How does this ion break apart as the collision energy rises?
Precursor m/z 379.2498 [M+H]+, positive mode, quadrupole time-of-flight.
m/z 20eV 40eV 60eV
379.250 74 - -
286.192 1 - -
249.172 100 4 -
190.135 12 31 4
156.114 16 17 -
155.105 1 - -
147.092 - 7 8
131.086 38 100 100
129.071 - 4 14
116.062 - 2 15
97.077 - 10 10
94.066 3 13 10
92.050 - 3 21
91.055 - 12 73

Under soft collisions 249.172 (C13H21N4O+) leads; under hard collisions 131.086 (C10H11+) leads.
{"fragments": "249.172 C13H21N4O+, 190.135 C11H16N3+, 156.114 C7H14N3O+, 131.086 C10H11+, 129.071 C10H9+, 116.062 C9H8+, 94.066 C6H8N+, 92.050 C6H6N+", "formula": "C23H30N4O", "smiles": "c1ccncc1CN1CCN(CC(=O)N(C)C2CCCc3ccccc32)CC1"}
